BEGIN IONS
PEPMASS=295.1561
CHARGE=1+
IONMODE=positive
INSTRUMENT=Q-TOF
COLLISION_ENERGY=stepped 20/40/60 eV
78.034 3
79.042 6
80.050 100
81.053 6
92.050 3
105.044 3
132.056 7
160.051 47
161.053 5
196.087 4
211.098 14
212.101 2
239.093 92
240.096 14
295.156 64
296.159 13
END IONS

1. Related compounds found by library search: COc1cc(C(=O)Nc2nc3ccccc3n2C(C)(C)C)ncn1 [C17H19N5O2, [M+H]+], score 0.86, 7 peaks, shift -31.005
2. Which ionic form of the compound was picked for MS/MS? [M+H]+
3. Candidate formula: C17H18N4O
4. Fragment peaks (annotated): 239.093 C13H11N4O+, 211.098 C12H11N4+, 196.087 C12H10N3+, 160.051 C8H6N3O+, 132.056 C7H6N3+, 80.050 C5H6N+, 79.042 C5H5N+
5. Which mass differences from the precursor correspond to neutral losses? C4H8 (butene) to 239.093
6. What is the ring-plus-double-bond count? 11
7. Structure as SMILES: N(C(=O)c1ccncc1)c1nc2ccccc2n1C(C)(C)C
8. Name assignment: N-(1-tert-butyl-1H-1,3-benzodiazol-2-yl)pyridine-4-carboxamide
